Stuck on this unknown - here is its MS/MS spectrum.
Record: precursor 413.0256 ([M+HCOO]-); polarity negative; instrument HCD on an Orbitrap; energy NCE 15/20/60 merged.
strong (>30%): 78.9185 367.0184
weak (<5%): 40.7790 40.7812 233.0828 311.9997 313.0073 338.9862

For [M+HCOO]- the neutral molecule weighs 413.0256 - 44.9982 = 368.0274.
The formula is C17H13BrN4O (+0.3 ppm, RDBE 13).
Diagnostic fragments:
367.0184 C17H12BrN4O-, loss of formic acid from the adduct (CH2O2)
233.0828 C14H9N4-, loss of C4H5BrO3
78.9185 Br-, loss of C18H14N4O3; bromide
Candidate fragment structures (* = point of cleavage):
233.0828 *Nc1ccc2ncnc(Nc3cccc(*)c3)c2c1
Conclusion: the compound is C=CC(=O)Nc1ccc2ncnc(Nc3cccc(Br)c3)c2c1, formula C17H13BrN4O.
NP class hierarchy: Alkaloids / Anthranilic acid alkaloids / Acridone alkaloids
